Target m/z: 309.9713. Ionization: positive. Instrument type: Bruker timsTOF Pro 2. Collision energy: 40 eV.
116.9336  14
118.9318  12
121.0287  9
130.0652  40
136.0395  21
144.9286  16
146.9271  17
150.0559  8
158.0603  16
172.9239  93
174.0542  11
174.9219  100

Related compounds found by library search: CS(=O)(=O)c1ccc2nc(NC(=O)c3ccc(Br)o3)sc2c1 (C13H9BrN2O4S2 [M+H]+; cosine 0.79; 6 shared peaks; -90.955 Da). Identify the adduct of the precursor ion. [M+H]+. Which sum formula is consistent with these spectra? C12H8BrNO4. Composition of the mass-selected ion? C12H9BrNO4+. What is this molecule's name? 4-(5-bromofuran-3-amido)benzoic acid. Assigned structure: c1(Br)cc(C(=O)Nc2ccc(C(=O)O)cc2)co1.
